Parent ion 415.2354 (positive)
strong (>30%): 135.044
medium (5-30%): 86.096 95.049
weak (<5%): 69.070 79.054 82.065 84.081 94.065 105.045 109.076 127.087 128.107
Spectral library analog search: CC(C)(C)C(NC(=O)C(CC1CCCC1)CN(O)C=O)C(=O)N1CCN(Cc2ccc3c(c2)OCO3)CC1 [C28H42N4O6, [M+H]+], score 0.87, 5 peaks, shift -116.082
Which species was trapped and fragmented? [M+H]+
Possible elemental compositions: C19H37ClF2N2OS (-0.5 ppm), C12H28F6N8O (-2.2 ppm), C22H30N4O4 (+3.4 ppm), C19H34N4O4S (-4.7 ppm); 42 CHNOPSFCl formulas within 5 ppm
Give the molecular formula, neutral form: C22H30N4O4
Parent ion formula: C22H31N4O4+
Which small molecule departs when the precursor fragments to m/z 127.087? C16H20N2O3
Any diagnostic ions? 86.096 = leucine/isoleucine immonium
Report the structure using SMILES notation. CCC(C)C(NC(C)=O)C(=O)N1CCC(c2noc(-c3ccccc3OC)n2)CC1
Which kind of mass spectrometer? Orbitrap ID-X
Which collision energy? 60% (normalized)
